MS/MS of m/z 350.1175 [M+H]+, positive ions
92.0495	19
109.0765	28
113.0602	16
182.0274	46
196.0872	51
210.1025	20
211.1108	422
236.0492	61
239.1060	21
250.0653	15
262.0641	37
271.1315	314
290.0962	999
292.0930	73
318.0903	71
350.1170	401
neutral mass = 349.1096
candidate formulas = C14H13F2N7O2 (+1.0 ppm), C16H19N3O4S (+1.7 ppm), C10H22Cl2FN5O3 (+5.3 ppm); 85 CHNOPSFCl formulas within 10 ppm
formula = C16H19N3O4S
fragments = 318.0903 C15H16N3O3S+; 290.0962 C14H16N3O2S+; 271.1315 C15H17N3O2+; 262.0641 C12H12N3O2S+; 236.0492 C10H10N3O2S+; 196.0872 C12H10N3+
smiles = COC(=O)C1CCc2nnc(-c3ccc(S(C)(=O)=O)cc3)n2CC1
instrument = Bruker timsTOF Pro 2
collision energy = 40 eV
ccs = 187.6
